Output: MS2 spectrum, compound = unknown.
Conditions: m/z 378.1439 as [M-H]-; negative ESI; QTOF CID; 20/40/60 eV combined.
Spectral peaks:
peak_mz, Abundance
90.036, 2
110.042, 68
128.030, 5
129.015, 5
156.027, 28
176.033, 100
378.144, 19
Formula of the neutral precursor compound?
C19H20F3N3O2
Candidate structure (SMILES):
O=C(Cn1cc(C(F)(F)F)ccc1=O)NCCN1CCc2ccccc2C1
